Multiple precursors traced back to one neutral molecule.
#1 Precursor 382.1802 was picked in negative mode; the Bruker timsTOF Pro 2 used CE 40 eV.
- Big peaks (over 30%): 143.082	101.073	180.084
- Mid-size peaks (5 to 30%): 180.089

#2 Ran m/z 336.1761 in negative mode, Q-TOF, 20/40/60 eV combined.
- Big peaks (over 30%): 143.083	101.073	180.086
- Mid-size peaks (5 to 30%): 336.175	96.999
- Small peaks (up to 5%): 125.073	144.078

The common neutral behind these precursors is 337.1820 from 382.1802 as [M+HCOO]-; 337.1834 from 336.1761 as [M-H]-.
Q: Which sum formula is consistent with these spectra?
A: C17H27N3O2S
Q: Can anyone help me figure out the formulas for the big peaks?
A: from the [M-H]- precursor, 180.086 C10H14NS-, 143.083 C6H11N2O2-, 101.073 C4H9N2O-, 96.999 C4H3NS-
Q: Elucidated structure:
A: CC(=O)NC(C)(C)C(=O)NCCc1nc(C2CCCCC2)cs1
